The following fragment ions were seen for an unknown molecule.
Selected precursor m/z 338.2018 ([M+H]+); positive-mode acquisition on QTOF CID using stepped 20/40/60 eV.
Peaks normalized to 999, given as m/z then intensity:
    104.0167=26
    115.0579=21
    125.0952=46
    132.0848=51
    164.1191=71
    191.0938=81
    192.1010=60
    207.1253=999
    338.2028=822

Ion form [M+H]+; neutral M computed as 338.2018 - 1.0073 = 337.1945.
23 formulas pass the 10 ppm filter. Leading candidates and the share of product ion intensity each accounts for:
C11H22F3N9 -1.5 ppm, 95%
C16H27N5OS +2.6 ppm, 100%
C17H28N3O2P +7.7 ppm, 93%
C13H23N9O2 -8.7 ppm, 93%
C16H24FN5O2 +9.3 ppm, 96%
C16H27N5OS explains m/z 132.0848 as C6H14NS+, a fragment for which C16H24FN5O2 has no subformula.
C16H27N5OS was retained as the molecular formula: +2.6 ppm, RDBE 6, best fragment agreement.
So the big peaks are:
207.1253 C10H15N4O+, loss of C6H13NS
192.1010 C9H12N4O+, loss of C7H16NS
191.0938 C9H11N4O+, loss of C7H17NS
164.1191 C9H14N3+, loss of C7H14N2OS
132.0848 C6H14NS+, loss of C10H14N4O
Here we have 5-methyl-N-[2-(propan-2-yl)-5H,6H,7H,8H-[1,2,4]triazolo[1,5-a]pyridin-6-yl]-1,4-thiazepane-4-carboxamide, C16H27N5OS, whose SMILES is n12nc(C(C)C)nc1CCC(NC(=O)N1CCSCCC1C)C2.
